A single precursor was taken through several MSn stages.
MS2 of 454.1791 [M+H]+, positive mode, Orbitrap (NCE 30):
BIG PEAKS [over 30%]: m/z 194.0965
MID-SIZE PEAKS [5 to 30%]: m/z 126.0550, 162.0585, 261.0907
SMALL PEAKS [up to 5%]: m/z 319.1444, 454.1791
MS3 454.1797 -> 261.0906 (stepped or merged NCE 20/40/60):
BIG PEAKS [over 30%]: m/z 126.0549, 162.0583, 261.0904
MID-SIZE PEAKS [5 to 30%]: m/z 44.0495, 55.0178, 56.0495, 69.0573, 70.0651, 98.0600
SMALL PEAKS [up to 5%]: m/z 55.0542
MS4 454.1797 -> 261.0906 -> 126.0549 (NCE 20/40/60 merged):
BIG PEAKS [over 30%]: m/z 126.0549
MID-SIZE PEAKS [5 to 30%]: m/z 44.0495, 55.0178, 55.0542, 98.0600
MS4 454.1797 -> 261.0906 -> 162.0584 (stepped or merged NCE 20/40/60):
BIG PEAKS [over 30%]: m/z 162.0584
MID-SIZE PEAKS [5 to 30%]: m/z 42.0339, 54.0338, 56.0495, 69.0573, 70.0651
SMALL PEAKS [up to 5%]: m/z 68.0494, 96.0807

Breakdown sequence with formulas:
C24H28N3O4S+ -(C14H11N)-> C10H17N2O4S+ -(C4H9NO2S)-> C6H8NO2+
C24H28N3O4S+ -(C14H11N)-> C10H17N2O4S+ -(C4H5NO2)-> C6H12NO2S+
Question: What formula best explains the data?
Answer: C24H27N3O4S
Question: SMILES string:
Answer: O=C(NCCN1CCS(=O)(=O)CC1)C1CC(=O)N(c2ccc3c(c2)Cc2ccccc2-3)C1
